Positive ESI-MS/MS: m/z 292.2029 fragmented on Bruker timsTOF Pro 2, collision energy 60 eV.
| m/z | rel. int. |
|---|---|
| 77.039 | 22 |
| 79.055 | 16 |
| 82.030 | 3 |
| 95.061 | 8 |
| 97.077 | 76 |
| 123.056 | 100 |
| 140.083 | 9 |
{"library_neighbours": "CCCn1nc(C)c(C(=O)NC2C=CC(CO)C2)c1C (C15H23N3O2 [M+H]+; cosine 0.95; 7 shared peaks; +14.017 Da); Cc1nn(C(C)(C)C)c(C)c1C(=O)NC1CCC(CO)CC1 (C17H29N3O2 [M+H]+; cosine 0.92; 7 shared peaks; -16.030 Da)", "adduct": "[M+H]+", "formula": "C16H25N3O2", "precursor_ion": "C16H26N3O2+", "smiles": "Cc1nn(C(C)(C)C)c(C)c1C(=O)NC1C=CC(CO)C1"}
